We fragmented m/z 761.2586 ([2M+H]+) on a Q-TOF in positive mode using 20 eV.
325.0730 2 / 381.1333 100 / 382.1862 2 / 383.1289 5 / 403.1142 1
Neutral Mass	380.1251
Formula	C17H21ClN4O4
